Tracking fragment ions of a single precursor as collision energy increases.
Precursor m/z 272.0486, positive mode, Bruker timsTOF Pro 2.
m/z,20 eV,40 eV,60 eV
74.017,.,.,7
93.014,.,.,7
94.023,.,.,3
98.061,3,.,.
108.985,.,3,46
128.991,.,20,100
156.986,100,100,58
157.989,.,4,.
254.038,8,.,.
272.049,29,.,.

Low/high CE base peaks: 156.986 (C7H3ClFO+) / 128.991 (C6H3ClF+).
Q: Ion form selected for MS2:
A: [M+H]+
Q: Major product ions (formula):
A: 156.986 C7H3ClFO+; 128.991 C6H3ClF+
Q: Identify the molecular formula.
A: C12H11ClFNO3
Q: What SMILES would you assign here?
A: Fc1cc(Cl)ccc1C(=O)N1CCC(C(=O)O)C1
